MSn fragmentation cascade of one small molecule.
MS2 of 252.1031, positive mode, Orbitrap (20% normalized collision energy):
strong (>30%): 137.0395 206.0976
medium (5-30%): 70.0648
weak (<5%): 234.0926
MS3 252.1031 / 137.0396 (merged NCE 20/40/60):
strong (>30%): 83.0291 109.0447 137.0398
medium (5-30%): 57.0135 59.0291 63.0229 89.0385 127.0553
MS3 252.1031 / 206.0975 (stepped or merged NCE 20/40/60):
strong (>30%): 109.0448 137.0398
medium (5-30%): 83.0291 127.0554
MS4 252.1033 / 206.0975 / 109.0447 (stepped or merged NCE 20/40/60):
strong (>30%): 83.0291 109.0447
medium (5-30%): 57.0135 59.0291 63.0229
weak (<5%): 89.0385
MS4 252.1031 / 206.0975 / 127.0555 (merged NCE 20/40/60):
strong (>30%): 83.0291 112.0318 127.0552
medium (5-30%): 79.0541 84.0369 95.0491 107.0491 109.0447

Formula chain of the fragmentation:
C13H15FNO3+, minus C5H9NO2 gives C8H6FO+
C13H15FNO3+, minus CH2O2 gives C12H13FNO+, minus C5H7NO gives C7H6F+
adduct: [M+H]+
formula: C13H14FNO3
smiles: Cc1cc(F)cc(C(=O)NC2(C(=O)O)CCC2)c1
